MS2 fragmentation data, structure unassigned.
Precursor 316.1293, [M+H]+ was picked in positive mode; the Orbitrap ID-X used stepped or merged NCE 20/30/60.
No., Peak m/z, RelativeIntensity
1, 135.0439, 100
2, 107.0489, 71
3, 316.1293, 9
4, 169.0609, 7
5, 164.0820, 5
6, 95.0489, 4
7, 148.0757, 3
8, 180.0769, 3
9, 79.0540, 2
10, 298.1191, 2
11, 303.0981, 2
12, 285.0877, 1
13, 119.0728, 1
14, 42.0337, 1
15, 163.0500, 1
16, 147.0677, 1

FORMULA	C16H17N3O4
SMILES	Cc1n[nH]c(=O)c(C(=O)N(C)Cc2ccc(C(=O)O)cc2)c1C
